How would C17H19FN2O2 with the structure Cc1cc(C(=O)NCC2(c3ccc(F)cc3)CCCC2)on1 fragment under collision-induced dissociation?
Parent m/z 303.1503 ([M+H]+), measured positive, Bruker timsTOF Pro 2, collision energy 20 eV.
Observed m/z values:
(81.0703 7) C6H9+,(82.0291 9) C4H4NO+,(109.0452 80) C7H6F+,(110.0242 2) C5H4NO2+
(127.0507 100) C5H7N2O2+,(135.0610 4) C9H8F+,(139.0508 7) C6H7N2O2+,(177.1080 33) C12H14F+
(207.1137 10) C11H15N2O2+,(303.1512 26) C17H20FN2O2+
CCS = 170.2
